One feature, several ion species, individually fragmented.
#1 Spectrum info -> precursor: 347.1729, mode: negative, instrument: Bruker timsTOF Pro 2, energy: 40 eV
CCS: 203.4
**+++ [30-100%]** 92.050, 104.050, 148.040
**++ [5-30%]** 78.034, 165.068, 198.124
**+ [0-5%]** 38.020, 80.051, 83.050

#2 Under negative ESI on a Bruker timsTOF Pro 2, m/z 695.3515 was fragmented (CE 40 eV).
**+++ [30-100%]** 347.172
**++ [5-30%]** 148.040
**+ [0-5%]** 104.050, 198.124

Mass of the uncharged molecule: 348.1802 from 347.1729 as [M-H]-, 348.1794 from 695.3515 as [2M-H]-.
{"formula": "C17H24N4O4", "fragments": "from the [M-H]- precursor, 198.124 C9H16N3O2-; 165.068 C8H9N2O2-; 148.040 C8H6NO2-; 104.050 C7H6N-; 92.050 C6H6N-", "smiles": "CN(C)C(=O)N1CCC(C(=O)NC(Cc2ccncc2)C(=O)O)CC1"}
